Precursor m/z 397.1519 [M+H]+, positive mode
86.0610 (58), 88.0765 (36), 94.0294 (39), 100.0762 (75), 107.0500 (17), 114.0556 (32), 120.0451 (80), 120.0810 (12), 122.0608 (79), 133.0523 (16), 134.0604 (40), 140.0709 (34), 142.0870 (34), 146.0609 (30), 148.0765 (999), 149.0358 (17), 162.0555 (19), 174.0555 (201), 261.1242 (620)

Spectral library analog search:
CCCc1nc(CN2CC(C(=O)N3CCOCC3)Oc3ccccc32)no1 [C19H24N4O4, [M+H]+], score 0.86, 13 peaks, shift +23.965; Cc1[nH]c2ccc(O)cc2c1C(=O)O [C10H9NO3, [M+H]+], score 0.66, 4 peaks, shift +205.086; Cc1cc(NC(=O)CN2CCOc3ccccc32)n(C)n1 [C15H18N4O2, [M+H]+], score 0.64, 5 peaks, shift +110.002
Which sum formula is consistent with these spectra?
C20H20N4O5
What's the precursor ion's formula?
C20H21N4O5+
Best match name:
4-{[3-(furan-2-yl)-1,2,4-oxadiazol-5-yl]methyl}-2-(morpholine-4-carbonyl)-3,4-dihydro-2H-1,4-benzoxazine
Enter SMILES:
O=C(C1CN(Cc2nc(-c3ccco3)no2)c2ccccc2O1)N1CCOCC1
Which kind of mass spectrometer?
Bruker timsTOF Pro 2
CE:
40 eV
CCS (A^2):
186.0
